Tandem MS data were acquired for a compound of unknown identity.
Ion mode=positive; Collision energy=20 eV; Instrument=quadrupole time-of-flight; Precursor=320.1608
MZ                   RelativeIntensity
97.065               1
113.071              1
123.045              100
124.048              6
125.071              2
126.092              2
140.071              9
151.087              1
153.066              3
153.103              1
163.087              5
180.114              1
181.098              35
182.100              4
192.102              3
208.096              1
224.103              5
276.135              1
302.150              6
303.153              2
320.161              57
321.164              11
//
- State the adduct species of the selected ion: [M+H]+
- Which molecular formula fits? C16H21N3O4
- Groups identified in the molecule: amide, furan, pyrazole
- Any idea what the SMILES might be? CCn1cc(OC2COCC2NC(=O)c2cc(C)c(C)o2)cn1
